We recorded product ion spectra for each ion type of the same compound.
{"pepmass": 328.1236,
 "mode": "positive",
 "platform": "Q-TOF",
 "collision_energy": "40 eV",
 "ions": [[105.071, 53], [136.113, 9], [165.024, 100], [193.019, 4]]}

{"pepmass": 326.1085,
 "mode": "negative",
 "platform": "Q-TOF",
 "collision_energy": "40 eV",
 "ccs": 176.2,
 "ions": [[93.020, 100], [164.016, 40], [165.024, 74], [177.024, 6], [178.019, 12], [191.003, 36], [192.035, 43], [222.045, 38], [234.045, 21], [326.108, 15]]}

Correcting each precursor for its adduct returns 327.1163 from 328.1236 as [M+H]+; 327.1158 from 326.1085 as [M-H]-.
Determine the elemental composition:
C16H17N5OS
Assign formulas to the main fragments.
from the [M-H]- precursor, 222.045 C8H8N5OS-, 192.035 C7H6N5S-, 191.003 C7H3N4OS-, 165.024 C6H5N4S-, 164.016 C8H6NOS-
Please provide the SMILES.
CN(CCc1ccccc1)C(=O)Cc1csc(-c2nnc[nH]2)n1
